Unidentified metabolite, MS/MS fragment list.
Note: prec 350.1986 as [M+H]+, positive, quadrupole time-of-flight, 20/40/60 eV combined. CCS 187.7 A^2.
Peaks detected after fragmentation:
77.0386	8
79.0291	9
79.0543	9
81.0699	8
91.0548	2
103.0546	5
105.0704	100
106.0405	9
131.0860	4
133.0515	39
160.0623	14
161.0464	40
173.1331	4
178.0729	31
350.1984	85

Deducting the [M+H]+ adduct from the precursor gives 350.1986 - 1.0073 = 349.1913 Da.
28 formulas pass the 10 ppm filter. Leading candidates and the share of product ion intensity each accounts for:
C17H24FN5O2 -0.2 ppm, 100%
C20H23N5O +3.0 ppm, 100%
C20H31NS2 +4.4 ppm, 61%
C17H27N5OS -6.6 ppm, 100%
C15H23F4N5 +6.8 ppm, 56%
Tied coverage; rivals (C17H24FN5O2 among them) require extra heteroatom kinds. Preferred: C20H23N5O, +3.0 ppm, RDBE 12.
Sub-formulas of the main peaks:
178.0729 C7H8N5O+, loss of C13H16
161.0464 C7H5N4O+, loss of C13H19N
160.0623 C7H6N5+, loss of C13H18O
133.0515 C6H5N4+, loss of C14H19NO
105.0704 C8H9+, loss of C12H15N5O
79.0543 C6H7+, loss of C14H17N5O
77.0386 C6H5+, loss of C14H19N5O; phenyl
On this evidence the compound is N-{[1-(3-methylphenyl)cyclopentyl]methyl}-2-{[1,2,4]triazolo[1,5-a]pyrimidin-2-yl}acetamide (C20H23N5O), SMILES Cc1cccc(C2(CNC(=O)Cc3nc4ncccn4n3)CCCC2)c1.
